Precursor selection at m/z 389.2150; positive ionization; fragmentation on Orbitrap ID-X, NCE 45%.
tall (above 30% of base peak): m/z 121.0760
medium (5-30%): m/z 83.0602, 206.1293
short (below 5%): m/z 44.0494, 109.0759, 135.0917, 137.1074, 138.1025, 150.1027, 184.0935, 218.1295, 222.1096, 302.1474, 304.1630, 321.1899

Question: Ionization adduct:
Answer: [M+H]+
Question: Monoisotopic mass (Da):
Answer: 388.2075
Question: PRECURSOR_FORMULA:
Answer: C21H27F2N4O+
Question: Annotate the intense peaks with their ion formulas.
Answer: 222.1096 C13H14F2N+, 206.1293 C11H16N3O+, 135.0917 C8H11N2+, 121.0760 C7H9N2+, 109.0759 C6H9N2+, 83.0602 C4H7N2+, 44.0494 C2H6N+
Question: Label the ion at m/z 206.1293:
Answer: C11H16N3O+
Question: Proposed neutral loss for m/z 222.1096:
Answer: C8H13N3O
Question: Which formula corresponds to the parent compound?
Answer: C21H26F2N4O
Question: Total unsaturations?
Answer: 10
Question: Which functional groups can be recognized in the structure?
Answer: amide, tertiary amine, benzene ring, pyrrolidine, imidazole, aryl fluoride
Question: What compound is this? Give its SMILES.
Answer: Cn1ccnc1C1CN(CCCc2c(F)cccc2F)CC1NC(=O)C1CC1
